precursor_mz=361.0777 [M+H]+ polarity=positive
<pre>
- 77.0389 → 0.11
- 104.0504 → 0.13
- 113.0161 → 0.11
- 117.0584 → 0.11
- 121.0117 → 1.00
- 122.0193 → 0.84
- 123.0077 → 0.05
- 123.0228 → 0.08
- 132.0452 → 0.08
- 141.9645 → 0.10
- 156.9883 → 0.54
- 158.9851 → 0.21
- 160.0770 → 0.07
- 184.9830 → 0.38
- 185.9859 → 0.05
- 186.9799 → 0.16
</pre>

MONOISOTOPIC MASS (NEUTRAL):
360.0699
Formula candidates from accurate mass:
C18H17ClN2O2S (+1.4 ppm), C8H15ClF2N8O2S (+2.5 ppm), C16H8N8O3 (-4.2 ppm), C11H17ClF3N4O2P (-7.1 ppm); 139 CHNOPSFCl formulas within 10 ppm
Top-ranked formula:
C18H17ClN2O2S
Top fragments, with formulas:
184.9830 C8H6ClOS+, 156.9883 C7H6ClS+, 122.0193 C7H6S+, 121.0117 C7H5S+, 104.0504 C7H6N+
What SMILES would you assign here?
CSc1ccc(Cl)c(C(=O)Nc2cccc(N3CCCC3=O)c2)c1
Known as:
2-chloro-5-(methylsulfanyl)-N-[3-(2-oxopyrrolidin-1-yl)phenyl]benzamide
MS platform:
Bruker timsTOF Pro 2
Energy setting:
60 eV
Collision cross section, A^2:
186.6
